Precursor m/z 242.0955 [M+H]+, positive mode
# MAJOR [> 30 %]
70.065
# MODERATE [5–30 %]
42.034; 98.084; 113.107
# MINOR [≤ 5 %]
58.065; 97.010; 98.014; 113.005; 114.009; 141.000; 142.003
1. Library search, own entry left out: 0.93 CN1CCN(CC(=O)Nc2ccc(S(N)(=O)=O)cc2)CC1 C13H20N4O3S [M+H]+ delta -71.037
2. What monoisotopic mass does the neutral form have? 241.0885
3. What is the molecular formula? C10H15N3O2S
4. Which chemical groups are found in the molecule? carboxylic acid; tertiary amine; piperazine; thiazole
5. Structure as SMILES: CN1CCN(Cc2nc(C(=O)O)cs2)CC1
6. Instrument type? Orbitrap ID-X
7. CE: NCE 60
